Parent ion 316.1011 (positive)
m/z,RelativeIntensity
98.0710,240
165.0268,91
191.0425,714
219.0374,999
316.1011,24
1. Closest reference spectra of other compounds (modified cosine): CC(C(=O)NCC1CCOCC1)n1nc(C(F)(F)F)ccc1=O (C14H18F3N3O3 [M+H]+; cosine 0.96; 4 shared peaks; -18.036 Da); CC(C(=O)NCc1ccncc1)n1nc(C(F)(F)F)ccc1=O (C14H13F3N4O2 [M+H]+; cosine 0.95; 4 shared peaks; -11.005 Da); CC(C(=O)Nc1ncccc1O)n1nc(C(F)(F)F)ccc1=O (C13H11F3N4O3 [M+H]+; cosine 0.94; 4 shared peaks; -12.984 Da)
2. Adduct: [M+H]+
3. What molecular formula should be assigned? C12H12F3N5O2
4. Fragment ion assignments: 219.0374 C8H6F3N2O2+; 191.0425 C7H6F3N2O+; 165.0268 C5H4F3N2O+; 98.0710 C4H8N3+
5. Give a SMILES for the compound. C(F)(F)(F)c1ccc(=O)n(C(C)C(=O)Nc2cnn(C)c2)n1
6. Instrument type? Orbitrap ID-X
7. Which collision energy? NCE 20
